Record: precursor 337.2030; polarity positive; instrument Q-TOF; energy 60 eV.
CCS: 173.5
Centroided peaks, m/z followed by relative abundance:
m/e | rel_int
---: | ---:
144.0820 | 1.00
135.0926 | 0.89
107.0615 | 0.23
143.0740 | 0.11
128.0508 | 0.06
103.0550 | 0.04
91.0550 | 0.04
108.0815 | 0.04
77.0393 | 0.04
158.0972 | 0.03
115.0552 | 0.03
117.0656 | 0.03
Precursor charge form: [M+H]+
What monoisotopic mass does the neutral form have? 336.1950
What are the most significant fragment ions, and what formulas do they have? 144.0820 C10H10N+; 143.0740 C10H9N+; 135.0926 C8H11N2+; 128.0508 C9H6N+; 107.0615 C6H7N2+
m/z 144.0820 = C10H10N+
Anyone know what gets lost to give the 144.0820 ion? C10H15N3O
What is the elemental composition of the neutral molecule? C20H24N4O
Candidate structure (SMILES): Cn1cc(CCC(=O)NCc2[nH]nc3c2CCCC3)c2ccccc21
Compound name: 3-(1-methyl-1H-indol-3-yl)-N-[(4,5,6,7-tetrahydro-2H-indazol-3-yl)methyl]propanamide
